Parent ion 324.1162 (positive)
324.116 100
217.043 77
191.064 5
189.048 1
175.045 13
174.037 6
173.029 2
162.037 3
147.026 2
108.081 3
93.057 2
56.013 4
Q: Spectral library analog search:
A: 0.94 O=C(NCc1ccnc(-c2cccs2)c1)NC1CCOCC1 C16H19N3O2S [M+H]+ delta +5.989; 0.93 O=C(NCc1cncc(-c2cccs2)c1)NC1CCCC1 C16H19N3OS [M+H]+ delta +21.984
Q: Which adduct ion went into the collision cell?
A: [M+H]+
Q: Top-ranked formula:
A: C18H17N3OS
Q: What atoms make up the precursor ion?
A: C18H18N3OS+
Q: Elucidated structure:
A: c1c(CNC(=O)Nc2cccc(C)c2)cncc1-c1ccsc1
Q: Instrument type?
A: Orbitrap ID-X, MSn scans merged into one pseudo-MS2
Q: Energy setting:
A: merged NCE 15/20/40/60
